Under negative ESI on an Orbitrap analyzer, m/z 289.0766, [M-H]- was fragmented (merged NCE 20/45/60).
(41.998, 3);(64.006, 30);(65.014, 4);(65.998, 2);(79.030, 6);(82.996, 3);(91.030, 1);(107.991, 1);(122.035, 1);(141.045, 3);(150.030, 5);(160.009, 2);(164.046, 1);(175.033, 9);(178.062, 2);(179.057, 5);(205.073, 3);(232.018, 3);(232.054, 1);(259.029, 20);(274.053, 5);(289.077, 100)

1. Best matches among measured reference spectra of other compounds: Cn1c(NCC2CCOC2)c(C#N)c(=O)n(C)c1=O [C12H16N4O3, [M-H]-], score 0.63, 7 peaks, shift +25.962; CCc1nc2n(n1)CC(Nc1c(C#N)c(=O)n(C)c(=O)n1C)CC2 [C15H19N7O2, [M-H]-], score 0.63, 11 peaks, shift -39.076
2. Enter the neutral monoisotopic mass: 290.0837
3. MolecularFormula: C13H14N4O2S
4. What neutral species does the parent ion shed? CH3 (a methyl radical) to 274.053
5. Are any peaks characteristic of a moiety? 41.998 = cyanate
6. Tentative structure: CC(Nc1c(C#N)c(=O)n(C)c(=O)n1C)c1ccsc1
